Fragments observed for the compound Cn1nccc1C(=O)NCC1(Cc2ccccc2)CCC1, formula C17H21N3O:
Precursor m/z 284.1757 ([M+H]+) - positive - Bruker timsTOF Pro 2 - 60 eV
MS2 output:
peaks <- data.frame(mzs = c(81.046, 83.061, 91.055, 94.041, 109.040, 115.055, 116.062, 150.067),
  intensities = c(7, 53, 100, 7, 34, 10, 8, 11))
